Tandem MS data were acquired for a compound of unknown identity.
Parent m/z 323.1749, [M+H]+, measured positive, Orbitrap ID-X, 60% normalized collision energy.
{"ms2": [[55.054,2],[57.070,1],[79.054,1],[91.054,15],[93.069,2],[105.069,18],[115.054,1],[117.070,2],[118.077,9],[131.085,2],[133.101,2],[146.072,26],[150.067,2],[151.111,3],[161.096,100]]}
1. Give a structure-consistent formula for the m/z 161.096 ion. C11H13O+
2. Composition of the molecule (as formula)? C20H22N2O2
3. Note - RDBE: 11
4. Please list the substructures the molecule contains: nitrile, benzene ring, pyridine
5. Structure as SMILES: Cc1c(C)c(C)n(C(=O)c2ccc(C(C)(C)C)cc2)c(=O)c1C#N
